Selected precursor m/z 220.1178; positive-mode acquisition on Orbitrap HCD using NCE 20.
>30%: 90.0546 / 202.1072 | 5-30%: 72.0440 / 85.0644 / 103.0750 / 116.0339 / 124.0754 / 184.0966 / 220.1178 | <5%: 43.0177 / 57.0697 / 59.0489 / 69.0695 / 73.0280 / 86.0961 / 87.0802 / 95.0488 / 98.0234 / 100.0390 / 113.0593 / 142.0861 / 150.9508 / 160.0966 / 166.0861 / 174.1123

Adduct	[M+H]+
Candidate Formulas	C9H17NO5 (-0.7 ppm), C5H13F4N5 (-0.8 ppm), C10H21NS2 (-4.6 ppm)
Formula	C9H17NO5
Fragments	202.1072 C9H16NO4+, 184.0966 C9H14NO3+, 124.0754 C7H10NO+, 116.0339 C4H6NO3+, 103.0750 C5H11O2+, 90.0546 C3H8NO2+, 85.0644 C5H9O+, 72.0440 C3H6NO+
Class	Organic oxygen compounds > Organooxygen compounds > Alcohols and polyols
Np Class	Amino acids and Peptides > Small peptides > Dipeptides
Groups	carboxylic acid; amide; alcohol
Smiles	CC(C)(CO)C(O)C(=O)NCCC(=O)O
Name	pantothenic acid
Reported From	Caenorhabditis elegans
